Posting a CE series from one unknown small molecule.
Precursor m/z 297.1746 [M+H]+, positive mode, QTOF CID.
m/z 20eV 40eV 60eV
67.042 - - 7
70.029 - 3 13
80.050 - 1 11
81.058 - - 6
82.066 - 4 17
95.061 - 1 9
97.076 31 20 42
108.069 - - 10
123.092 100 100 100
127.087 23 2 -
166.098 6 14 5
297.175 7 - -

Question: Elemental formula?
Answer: C14H24N4OS
Question: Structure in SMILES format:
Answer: CSC1CCC(NC(=O)NC(C)c2cn(C)nc2C)C1
